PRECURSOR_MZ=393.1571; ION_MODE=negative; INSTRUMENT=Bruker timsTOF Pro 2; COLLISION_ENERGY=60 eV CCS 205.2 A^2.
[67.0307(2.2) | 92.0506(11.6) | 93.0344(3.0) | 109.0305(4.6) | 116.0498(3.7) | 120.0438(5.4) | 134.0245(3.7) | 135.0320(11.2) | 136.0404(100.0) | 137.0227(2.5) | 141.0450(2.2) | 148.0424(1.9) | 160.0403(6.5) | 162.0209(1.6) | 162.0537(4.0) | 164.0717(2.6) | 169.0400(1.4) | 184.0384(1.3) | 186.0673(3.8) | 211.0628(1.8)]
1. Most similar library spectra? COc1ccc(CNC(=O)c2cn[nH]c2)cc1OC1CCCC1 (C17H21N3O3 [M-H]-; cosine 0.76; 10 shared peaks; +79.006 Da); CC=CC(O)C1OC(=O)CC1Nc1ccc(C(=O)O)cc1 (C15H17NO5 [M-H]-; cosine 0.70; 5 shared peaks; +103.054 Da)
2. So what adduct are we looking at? [M-H]-
3. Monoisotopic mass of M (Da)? 394.1641
4. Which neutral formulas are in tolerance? C21H22N4O4 (+0.7 ppm), C12H27N8O3PS (-5.2 ppm), C19H29F3OS2 (+8.1 ppm), C17H32ClN2O2PS (+8.4 ppm); 117 CHNOPSFCl formulas within 10 ppm
5. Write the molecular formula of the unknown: C21H22N4O4
6. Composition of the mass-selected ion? C21H21N4O4-
7. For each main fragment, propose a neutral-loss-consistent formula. 160.0403 C9H6NO2-; 135.0320 C5H3N4O-; 120.0438 C7H6NO-
8. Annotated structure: CCOc1cc(CNC(=O)c2cc(C(N)=O)n(-c3ccccc3)n2)ccc1OC
